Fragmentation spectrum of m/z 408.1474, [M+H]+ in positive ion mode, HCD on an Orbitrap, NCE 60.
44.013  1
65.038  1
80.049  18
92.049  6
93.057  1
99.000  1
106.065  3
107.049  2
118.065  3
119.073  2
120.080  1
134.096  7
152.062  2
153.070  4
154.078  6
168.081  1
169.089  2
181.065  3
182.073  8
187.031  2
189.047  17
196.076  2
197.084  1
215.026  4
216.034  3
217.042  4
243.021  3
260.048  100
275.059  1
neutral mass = 407.1401
formula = C23H22ClN3O2
fragments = 260.048 C14H11ClNO2+; 189.047 C12H10Cl+; 80.049 C5H6N+
rdbe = 14
smiles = NC(=O)c1ccc(Oc2ccc(CN3CCCC3c3cccnc3)cc2)c(Cl)c1
